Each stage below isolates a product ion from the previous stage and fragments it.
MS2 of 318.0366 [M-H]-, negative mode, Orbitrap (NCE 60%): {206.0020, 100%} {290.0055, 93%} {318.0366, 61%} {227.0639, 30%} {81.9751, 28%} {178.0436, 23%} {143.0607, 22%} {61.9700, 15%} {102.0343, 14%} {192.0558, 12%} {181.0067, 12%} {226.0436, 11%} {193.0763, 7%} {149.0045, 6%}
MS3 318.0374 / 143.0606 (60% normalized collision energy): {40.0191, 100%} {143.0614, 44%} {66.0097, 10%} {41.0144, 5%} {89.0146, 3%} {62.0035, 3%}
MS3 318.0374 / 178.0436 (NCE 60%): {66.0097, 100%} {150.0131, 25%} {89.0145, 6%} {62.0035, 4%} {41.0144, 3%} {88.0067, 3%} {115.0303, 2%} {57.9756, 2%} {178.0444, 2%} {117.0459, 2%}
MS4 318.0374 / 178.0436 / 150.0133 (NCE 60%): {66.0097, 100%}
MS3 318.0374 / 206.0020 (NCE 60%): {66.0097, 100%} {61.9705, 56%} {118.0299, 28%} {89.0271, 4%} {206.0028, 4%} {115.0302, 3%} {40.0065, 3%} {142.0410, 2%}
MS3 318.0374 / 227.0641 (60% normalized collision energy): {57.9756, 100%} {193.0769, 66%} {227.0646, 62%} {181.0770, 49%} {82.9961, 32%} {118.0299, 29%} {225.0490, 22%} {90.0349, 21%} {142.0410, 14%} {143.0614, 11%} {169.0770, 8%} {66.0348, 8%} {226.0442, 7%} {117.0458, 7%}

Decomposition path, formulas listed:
C14H12N3O2S2-, minus C6H4O2S gives C8H8N3S-, minus C2H4 gives C6H4N3S-
C14H12N3O2S2-, minus CHNO2S gives C13H11N2S-
- Neutral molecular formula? C14H13N3O2S2
- Enter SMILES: O=S1(=O)N=C(Nc2nc3c(s2)CCCC3)c2ccccc21
